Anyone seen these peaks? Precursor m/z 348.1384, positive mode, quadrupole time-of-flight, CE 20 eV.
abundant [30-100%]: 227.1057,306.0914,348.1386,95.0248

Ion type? [M+H]+
Uncharged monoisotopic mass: 347.1304
What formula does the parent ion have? C17H22N3O3S+
Can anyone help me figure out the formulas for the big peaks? 306.0914 C14H16N3O3S+, 95.0248 C4H3N2O+
Deduce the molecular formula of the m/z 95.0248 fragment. C4H3N2O+
Which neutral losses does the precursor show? C3H6 (propene) to 306.0914
Neutral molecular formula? C17H21N3O3S
DBE: 9
Which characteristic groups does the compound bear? amide; benzene ring; pyrazole
Elucidated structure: CC(C)n1nccc1C(=O)N1CCCc2cc(S(C)(=O)=O)ccc21
Which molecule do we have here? 6-methanesulfonyl-1-[1-(propan-2-yl)-1H-pyrazole-5-carbonyl]-1,2,3,4-tetrahydroquinoline
